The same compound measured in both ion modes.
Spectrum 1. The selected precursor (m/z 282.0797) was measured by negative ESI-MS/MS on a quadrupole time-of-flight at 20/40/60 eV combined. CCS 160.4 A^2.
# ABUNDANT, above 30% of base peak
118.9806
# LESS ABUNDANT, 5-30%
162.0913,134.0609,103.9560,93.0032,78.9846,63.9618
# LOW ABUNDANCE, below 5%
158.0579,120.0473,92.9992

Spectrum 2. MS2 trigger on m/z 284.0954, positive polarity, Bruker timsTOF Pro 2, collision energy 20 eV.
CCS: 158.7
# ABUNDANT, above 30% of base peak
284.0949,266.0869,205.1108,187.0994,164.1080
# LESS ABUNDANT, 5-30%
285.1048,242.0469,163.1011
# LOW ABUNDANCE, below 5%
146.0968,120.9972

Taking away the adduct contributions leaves 283.0870 from 282.0797 as [M-H]-, 283.0881 from 284.0954 as [M+H]+.
formula: C13H17NO4S
fragments: from the [M+H]+ precursor, 266.0869 C13H16NO3S+; 205.1108 C12H15NO2+; 187.0994 C12H13NO+; 164.1080 C10H14NO+; 146.0968 C10H12N+
smiles: CC1CCN(C(=O)CS(C)(=O)=O)c2c(O)cccc21
